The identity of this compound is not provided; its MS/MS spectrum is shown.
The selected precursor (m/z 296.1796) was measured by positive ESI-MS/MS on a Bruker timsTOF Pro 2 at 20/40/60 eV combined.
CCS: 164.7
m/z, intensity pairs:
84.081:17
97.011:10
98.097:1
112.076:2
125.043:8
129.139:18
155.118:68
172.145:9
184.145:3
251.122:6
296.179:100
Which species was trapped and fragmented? [M+H]+
Proposed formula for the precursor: C15H26N3OS+
Write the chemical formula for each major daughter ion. 155.118 C8H15N2O+, 129.139 C7H17N2+, 84.081 C5H10N+
Which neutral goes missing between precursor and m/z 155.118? C7H11NS
Formula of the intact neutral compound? C15H25N3OS
What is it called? 3-[(dimethylamino)methyl]-N-[2-(thiophen-2-yl)propyl]pyrrolidine-1-carboxamide
Candidate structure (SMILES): CC(CNC(=O)N1CCC(CN(C)C)C1)c1cccs1
